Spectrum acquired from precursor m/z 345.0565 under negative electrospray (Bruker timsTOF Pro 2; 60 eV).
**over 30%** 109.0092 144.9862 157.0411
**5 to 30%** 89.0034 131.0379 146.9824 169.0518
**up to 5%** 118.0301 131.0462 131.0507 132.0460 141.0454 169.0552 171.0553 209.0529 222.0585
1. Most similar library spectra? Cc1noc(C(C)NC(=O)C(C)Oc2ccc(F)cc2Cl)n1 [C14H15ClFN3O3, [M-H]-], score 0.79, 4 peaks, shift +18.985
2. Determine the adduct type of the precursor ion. [M-H]-
3. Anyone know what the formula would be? C16H12ClFN4O2
4. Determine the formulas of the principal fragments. 169.0518 C9H5N4-, 144.9862 C6H3ClFO-, 109.0092 C6H2FO-, 89.0034 C6HO-
5. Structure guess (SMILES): c1cc(-c2nnc[nH]2)ccc1NC(=O)COc1ccc(F)cc1Cl
